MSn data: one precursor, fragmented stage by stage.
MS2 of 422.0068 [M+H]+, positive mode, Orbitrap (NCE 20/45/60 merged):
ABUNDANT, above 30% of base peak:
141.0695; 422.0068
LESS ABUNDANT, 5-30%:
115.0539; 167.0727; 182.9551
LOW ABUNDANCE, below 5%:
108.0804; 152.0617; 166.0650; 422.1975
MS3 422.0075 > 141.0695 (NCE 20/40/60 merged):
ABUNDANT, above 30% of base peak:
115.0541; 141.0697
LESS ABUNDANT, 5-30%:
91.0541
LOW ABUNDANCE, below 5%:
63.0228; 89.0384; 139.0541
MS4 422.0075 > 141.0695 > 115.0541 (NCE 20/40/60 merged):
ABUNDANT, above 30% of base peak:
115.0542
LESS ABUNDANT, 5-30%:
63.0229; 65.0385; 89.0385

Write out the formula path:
C19H13BrN5S+ -(C8H4BrN5S)-> C11H9+ -(C2H2)-> C9H7+
- Assigned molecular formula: C19H12BrN5S
- 2D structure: c1cccc2c(Cc3nn4c(-c5cncc(Br)c5)nnc4s3)cccc12
